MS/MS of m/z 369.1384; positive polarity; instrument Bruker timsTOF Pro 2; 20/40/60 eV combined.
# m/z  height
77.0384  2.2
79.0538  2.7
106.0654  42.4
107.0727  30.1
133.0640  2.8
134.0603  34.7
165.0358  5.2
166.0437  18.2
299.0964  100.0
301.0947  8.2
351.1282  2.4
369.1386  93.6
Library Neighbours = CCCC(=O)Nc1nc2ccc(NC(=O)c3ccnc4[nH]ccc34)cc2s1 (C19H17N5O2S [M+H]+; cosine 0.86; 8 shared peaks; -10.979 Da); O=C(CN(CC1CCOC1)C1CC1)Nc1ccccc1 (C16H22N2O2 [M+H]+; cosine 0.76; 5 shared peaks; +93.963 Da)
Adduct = [M+H]+
Neutral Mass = 368.1307
Formula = C19H20N4O2S
Smiles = CCCC(=O)Nc1nc2ccc(NC(=O)Cc3cnccc3C)cc2s1
